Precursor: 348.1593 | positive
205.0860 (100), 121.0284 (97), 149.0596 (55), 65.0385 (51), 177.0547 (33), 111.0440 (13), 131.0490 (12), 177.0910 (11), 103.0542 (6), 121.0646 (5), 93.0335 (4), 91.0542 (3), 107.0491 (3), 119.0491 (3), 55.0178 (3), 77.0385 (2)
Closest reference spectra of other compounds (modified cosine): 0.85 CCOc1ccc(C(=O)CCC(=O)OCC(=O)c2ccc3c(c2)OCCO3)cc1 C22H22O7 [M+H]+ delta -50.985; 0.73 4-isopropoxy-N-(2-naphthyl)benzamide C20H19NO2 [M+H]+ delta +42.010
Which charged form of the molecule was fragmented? [M+H]+
Monoisotopic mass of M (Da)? 347.1521
What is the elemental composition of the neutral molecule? C22H21NO3
Major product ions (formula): 205.0860 C12H13O3+; 177.0910 C11H13O2+; 177.0547 C10H9O3+; 149.0596 C9H9O2+; 131.0490 C9H7O+; 121.0284 C7H5O2+; 103.0542 C8H7+; 65.0385 C5H5+
Mass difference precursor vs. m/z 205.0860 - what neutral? C10H9N
Proposed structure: CCOc1ccc(C(=O)CCC(=O)Nc2cccc3ccccc23)cc1
MS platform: Orbitrap ID-X, MSn scans merged into one pseudo-MS2
Energy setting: stepped or merged NCE 15/20/40/60
